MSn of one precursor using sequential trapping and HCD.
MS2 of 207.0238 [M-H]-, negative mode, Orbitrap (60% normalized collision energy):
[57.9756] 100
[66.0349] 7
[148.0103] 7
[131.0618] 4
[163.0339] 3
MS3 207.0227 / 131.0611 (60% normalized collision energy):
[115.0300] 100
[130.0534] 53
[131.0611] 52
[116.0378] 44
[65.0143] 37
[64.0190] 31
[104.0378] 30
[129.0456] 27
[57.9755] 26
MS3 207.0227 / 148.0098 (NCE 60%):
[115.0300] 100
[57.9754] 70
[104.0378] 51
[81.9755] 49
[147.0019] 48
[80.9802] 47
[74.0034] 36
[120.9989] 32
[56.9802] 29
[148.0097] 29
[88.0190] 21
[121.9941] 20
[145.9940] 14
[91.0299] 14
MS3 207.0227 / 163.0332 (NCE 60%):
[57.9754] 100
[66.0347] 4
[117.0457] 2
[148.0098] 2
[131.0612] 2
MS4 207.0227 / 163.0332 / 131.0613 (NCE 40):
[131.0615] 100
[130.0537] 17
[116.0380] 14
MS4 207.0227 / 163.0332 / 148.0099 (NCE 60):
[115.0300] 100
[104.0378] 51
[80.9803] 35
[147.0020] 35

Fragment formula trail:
C9H7N2O2S-, minus C2H3O2 gives C7H4N2S-
C9H7N2O2S-, minus CO2 gives C8H7N2S-, minus S gives C8H7N2-
C9H7N2O2S-, minus CO2 gives C8H7N2S-, minus CH3 gives C7H4N2S-
FORMULA	C9H8N2O2S
SMILES	C(=O)(O)c1c[nH]cc1-c1scnc1C
